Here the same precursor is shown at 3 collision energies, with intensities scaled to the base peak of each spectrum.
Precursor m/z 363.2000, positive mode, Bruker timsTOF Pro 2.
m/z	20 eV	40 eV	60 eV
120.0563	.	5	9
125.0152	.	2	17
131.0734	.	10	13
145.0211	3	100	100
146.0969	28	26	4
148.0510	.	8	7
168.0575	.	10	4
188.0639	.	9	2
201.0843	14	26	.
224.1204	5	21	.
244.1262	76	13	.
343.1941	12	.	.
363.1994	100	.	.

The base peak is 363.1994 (C19H25F2N4O+) when the collision energy is low and 145.0211 (C5H3F2N2O+) when it is high.
1. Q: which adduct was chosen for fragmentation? [M+H]+
2. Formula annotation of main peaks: 343.1941 C19H24FN4O+, 244.1262 C11H16F2N3O+, 224.1204 C11H15FN3O+, 201.0843 C9H11F2N2O+, 168.0575 C7H7FN3O+, 146.0969 C10H12N+, 145.0211 C5H3F2N2O+, 125.0152 C5H2FN2O+
3. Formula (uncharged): C19H24F2N4O
4. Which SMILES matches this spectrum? CC(C)Cn1ncc(C(=O)N2CCN(C)c3ccccc3C2)c1C(F)F
